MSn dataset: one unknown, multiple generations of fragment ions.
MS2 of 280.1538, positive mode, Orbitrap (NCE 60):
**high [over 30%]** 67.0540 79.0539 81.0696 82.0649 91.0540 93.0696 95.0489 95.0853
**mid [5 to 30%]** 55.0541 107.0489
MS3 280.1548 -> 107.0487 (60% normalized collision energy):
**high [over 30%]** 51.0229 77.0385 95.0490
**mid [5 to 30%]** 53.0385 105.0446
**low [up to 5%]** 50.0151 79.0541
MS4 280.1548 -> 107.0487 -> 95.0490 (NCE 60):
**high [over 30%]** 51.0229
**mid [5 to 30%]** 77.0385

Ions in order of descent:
C15H22NO4+ -(C8H15NO3)-> C7H7O+ -(C)-> C6H7O+
1. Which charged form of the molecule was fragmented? [M+H]+
2. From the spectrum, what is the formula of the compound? C15H21NO4
3. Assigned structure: O=C(NC1CC=CCC1C(=O)O)C1CCC2CC1CO2
